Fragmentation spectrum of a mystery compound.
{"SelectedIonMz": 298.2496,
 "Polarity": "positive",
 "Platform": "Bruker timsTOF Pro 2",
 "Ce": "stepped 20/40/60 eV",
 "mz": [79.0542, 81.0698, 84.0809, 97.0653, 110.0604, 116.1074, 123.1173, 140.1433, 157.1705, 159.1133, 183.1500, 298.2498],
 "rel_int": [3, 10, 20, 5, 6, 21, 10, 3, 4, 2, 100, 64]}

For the [M+H]+ case the neutral comes to 298.2496 - 1.0073 = 297.2423 Da.
There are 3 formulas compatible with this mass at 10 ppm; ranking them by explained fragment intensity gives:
C16H31N3O2 +2.3 ppm, 98%
C9H28FN9O +7.5 ppm, 13%
C11H29F2N7 -9.8 ppm, 2%
Fragment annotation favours C16H31N3O2, with a +2.3 ppm error and RDBE of 3.
Product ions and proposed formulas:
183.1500 C10H19N2O+, loss of C6H13NO
157.1705 C9H21N2+, loss of C7H11NO2
140.1433 C9H18N+, loss of C7H14N2O2
123.1173 C9H15+, loss of C7H17N3O2
116.1074 C6H14NO+, loss of C10H18N2O
110.0604 C6H8NO+, loss of C10H24N2O
97.0653 C6H9O+, loss of C10H23N3O
84.0809 C5H10N+, loss of C11H22N2O2; tetrahydropyridinium (piperidine type)
81.0698 C6H9+, loss of C10H23N3O2
Matched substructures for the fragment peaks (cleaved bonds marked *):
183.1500 *C(=O)NC1CC(C)(C)NC(C)(C)C1
157.1705 *NC1CC(C)(C)NC(C)(C)C1
140.1433 *C1CC(C)(C)NC(C)(C)C1
116.1074 *NCCC1CCCO1
It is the C16H31N3O2 compound drawn as CC1(C)CC(NC(=O)NCCC2CCCO2)CC(C)(C)N1.
